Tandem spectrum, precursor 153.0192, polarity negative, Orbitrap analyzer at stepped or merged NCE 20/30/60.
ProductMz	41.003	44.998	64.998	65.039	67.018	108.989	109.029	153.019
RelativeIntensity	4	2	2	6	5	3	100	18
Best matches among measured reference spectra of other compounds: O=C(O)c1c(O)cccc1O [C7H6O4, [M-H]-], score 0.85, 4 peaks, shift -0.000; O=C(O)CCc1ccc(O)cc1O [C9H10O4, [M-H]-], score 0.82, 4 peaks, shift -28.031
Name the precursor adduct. [M-H]-
What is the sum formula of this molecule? C7H6O4
Interpreted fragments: 109.029 C6H5O2-; 65.039 C5H5-
Compound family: Benzene and substituted derivatives / Benzoic acids and derivatives
What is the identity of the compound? 3,5-DIHYDROXYBENZOIC ACID
Please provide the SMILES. O=C(O)c1cc(O)cc(O)c1
